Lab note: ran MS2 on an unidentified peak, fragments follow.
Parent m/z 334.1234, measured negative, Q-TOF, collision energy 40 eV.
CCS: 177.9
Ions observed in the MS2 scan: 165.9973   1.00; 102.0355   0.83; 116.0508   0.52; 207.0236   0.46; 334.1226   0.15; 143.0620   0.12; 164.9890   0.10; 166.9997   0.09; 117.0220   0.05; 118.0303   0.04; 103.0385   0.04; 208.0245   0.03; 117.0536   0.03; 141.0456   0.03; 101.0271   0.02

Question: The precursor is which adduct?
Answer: [M-H]-
Question: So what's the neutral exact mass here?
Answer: 335.1304
Question: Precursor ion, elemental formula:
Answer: C16H20N3O3S-
Question: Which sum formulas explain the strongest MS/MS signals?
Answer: 207.0236 C9H7N2O2S-; 165.9973 C7H4NO2S-; 102.0355 C7H4N-
Question: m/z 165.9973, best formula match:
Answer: C7H4NO2S-
Question: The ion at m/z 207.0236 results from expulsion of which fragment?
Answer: C7H13NO
Question: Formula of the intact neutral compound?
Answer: C16H21N3O3S
Question: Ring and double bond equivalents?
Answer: 8
Question: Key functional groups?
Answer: amide, nitrile, sulfonamide, benzene ring, piperidine
Question: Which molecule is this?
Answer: 3-cyano-N-[1-(2-methylpiperidin-1-yl)-1-oxopropan-2-yl]benzene-1-sulfonamide
Question: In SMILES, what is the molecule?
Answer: CC(NS(=O)(=O)c1cccc(C#N)c1)C(=O)N1CCCCC1C
